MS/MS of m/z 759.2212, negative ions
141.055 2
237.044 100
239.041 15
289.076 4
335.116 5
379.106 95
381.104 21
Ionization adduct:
[2M-H]-
Which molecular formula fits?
C18H21ClN2O5
Looking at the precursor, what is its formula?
C36H41Cl2N4O10-
Structure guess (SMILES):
O=C(O)CC1(NC(=O)c2ccc(Cl)c(N3CCCC3=O)c2)CCOCC1
Instrument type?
Bruker timsTOF Pro 2
Which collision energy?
60 eV
Collision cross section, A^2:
255.9
